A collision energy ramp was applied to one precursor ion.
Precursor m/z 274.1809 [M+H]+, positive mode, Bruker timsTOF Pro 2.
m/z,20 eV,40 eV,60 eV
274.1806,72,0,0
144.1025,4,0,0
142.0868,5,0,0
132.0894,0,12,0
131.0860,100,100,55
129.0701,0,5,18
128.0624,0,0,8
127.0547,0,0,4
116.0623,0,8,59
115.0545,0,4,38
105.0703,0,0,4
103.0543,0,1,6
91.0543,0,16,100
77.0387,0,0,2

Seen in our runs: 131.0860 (C10H11+) tops the low-energy scan, 91.0543 (C7H7+) tops the high-energy scan.
Annotate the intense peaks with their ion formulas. 131.0860 C10H11+, 129.0701 C10H9+, 116.0623 C9H8+, 115.0545 C9H7+, 91.0543 C7H7+. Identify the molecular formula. C17H23NO2. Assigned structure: CC1(C(=O)O)CCN(Cc2ccc3c(c2)CCC3)CC1.
